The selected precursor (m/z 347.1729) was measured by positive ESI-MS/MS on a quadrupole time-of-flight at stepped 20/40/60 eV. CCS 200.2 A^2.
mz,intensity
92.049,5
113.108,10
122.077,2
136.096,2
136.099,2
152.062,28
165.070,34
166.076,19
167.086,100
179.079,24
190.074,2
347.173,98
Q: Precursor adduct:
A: [M+Na]+
Q: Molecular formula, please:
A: C20H24N2O2
Q: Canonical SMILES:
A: CC(C(=O)O)N1CCN(C(c2ccccc2)c2ccccc2)CC1
Q: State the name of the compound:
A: 2-[4-(diphenylmethyl)piperazin-1-yl]propanoic acid
